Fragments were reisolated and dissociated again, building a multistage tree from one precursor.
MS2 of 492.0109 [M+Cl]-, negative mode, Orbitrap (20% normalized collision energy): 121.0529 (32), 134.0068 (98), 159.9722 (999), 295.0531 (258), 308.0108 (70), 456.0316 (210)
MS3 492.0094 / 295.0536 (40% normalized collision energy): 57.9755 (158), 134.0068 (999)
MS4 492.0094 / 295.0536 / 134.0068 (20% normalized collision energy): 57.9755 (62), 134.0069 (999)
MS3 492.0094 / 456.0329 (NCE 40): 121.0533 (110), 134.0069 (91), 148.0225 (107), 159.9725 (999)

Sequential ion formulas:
C22H17Cl3N3O2S-, minus ClH gives C22H16Cl2N3O2S-
- Which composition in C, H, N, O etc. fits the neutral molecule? C22H17Cl2N3O2S
- Predicted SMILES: c1c(OCc2nc3ccccc3s2)ccc(NC(=O)Nc2ccc(Cl)c(Cl)c2)c1C
- What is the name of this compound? diflapolin
